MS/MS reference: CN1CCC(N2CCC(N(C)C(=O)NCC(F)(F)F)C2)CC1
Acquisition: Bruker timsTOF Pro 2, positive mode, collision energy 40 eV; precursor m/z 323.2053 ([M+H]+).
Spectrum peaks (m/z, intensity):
LOW ABUNDANCE: 70.0667 [C4H8N+] / 127.1237 [C7H15N2+]. LESS ABUNDANT: 96.0820 [C6H10N+] / 198.1975 [C11H24N3+] / 252.1325 [C10H17F3N3O+]. ABUNDANT: 98.0973 [C6H12N+].
